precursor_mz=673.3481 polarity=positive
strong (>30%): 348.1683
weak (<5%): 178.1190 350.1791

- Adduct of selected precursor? [2M+Na]+
- What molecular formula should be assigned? C19H23N3O2
- MS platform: Bruker timsTOF Pro 2
- Collision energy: 40 eV
- CCS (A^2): 255.6
